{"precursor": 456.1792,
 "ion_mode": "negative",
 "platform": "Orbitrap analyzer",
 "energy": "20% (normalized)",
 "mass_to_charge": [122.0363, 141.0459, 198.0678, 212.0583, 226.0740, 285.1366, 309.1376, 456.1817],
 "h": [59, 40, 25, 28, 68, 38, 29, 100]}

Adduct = [M-H]-
Formula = C24H23N7O3
Smiles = O=C(Cn1cnc2c(nnn2-c2ccccc2)c1=O)NCc1ccccc1CN1CCCC1=O
